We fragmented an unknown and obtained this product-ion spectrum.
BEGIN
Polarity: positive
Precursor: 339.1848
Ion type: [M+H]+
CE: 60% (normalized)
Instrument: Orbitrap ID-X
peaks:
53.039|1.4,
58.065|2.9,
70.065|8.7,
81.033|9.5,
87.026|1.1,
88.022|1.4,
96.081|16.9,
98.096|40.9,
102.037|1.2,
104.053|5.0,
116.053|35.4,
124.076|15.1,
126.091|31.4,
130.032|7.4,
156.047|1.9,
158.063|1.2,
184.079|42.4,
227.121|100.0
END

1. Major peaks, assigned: 227.121 C11H19N2OS+, 184.079 C9H14NOS+, 98.096 C6H12N+
2. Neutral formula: C16H26N4O2S
3. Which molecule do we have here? 4-(1-{[3-(propan-2-yl)-1,2,4-oxadiazol-5-yl]methyl}piperidine-3-carbonyl)thiomorpholine
4. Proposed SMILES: CC(C)c1noc(CN2CCCC(C(=O)N3CCSCC3)C2)n1
